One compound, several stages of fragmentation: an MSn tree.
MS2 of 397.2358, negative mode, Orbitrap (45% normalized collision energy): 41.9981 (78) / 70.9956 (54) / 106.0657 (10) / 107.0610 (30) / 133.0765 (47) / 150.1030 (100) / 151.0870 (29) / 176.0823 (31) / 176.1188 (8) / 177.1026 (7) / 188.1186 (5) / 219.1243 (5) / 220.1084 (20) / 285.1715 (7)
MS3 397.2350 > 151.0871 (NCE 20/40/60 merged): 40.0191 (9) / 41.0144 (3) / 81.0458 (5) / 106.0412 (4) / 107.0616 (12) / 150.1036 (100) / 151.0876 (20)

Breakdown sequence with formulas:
C21H29N6O2- -(C13H18N4O)-> C8H11N2O-
1. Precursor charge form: [M-H]-
2. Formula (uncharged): C21H30N6O2
3. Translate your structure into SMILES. n1c(C)cc(N2CCN(C(=O)c3n[nH]c4c3CC(C)OC4C)CC2)nc1C(C)C
